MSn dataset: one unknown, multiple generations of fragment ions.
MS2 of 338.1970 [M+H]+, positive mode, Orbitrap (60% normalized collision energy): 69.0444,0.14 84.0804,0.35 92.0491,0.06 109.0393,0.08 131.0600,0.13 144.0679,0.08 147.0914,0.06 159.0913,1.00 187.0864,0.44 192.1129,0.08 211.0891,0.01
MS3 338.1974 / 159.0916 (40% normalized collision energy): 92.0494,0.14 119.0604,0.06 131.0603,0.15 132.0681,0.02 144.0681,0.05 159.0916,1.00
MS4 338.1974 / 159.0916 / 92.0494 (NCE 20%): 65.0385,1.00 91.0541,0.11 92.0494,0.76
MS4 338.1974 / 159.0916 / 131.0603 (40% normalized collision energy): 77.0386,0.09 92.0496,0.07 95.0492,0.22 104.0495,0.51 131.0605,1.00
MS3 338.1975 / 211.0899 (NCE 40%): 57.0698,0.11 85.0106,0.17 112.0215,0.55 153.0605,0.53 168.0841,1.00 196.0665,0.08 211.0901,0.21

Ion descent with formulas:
C19H24N5O+, minus C9H13N3O gives C10H11N2+, minus C4H5N gives C6H6N+
C19H24N5O+, minus C9H13N3O gives C10H11N2+, minus C2H4 gives C8H7N2+
Identify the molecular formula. C19H23N5O
Identify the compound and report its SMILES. CCc1nc2ccccc2n1CC(=O)N1CCCCC1c1ncc[nH]1
